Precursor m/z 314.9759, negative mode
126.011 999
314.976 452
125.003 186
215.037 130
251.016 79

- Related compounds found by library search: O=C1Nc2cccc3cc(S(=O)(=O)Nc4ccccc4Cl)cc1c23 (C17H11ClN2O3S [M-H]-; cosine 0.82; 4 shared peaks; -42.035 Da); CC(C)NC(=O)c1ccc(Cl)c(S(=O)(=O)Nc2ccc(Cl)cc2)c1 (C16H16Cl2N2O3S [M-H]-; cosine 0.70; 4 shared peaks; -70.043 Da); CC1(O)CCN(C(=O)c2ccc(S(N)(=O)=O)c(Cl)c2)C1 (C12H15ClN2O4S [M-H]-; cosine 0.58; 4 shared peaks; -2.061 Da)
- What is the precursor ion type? [M-H]-
- Enter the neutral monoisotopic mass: 315.9840
- Formulas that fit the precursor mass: C8H9ClO11 (-0.5 ppm), C12H10Cl2N2O2S (-2.6 ppm), C9H10ClFO7S (+3.8 ppm); 43 CHNOPSFCl formulas within 5 ppm
- Top-ranked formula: C12H10Cl2N2O2S
- Determine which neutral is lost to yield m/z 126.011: C6H4ClNO2S
- Structure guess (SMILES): c1(NS(=O)(=O)c2ccc(Cl)c(N)c2)ccccc1Cl
- Which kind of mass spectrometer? Orbitrap ID-X
- Collision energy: 45% (normalized)
